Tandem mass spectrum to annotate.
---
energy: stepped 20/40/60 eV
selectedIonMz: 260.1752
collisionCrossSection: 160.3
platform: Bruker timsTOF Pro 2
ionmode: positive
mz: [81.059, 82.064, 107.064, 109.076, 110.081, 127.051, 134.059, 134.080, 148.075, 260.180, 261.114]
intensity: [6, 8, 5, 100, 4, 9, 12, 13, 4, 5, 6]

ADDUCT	[M+H]+
FORMULA	C15H21N3O
SMILES	CN(Cc1cn(C)nc1C)c1ccccc1OCC
NAME	N-[(1,3-dimethyl-1H-pyrazol-4-yl)methyl]-2-ethoxy-N-methylaniline
